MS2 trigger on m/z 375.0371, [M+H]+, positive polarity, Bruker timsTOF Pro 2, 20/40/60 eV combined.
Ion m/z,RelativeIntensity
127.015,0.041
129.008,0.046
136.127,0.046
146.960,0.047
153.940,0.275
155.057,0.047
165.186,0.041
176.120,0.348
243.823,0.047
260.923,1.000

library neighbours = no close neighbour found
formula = C14H19BrN2O3S
precursor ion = C14H20BrN2O3S+
fragments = 260.923 C8H6BrO3S+; 153.940 C6H3Br+
smiles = CNC1CCCN(C(=O)c2cc(S(C)(=O)=O)ccc2Br)C1
name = 1-(2-bromo-5-methanesulfonylbenzoyl)-N-methylpiperidin-3-amine
